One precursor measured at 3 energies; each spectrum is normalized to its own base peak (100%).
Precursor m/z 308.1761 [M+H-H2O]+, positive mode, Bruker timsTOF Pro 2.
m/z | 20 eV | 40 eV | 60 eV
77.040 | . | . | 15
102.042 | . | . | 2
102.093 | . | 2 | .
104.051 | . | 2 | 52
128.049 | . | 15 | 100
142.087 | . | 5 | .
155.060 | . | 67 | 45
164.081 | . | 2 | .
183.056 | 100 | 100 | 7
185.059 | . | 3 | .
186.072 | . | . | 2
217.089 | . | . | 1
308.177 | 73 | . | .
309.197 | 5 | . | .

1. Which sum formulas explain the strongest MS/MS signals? 183.056 C11H7N2O+, 155.060 C10H7N2+, 77.040 C6H5+
2. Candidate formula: C19H23N3O2
3. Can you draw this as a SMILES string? CC1(C)CN(C(=O)c2cnc(-c3ccccc3)nc2)CC(C)(C)O1
4. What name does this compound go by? 2,2,6,6-tetramethyl-4-(2-phenylpyrimidine-5-carbonyl)morpholine
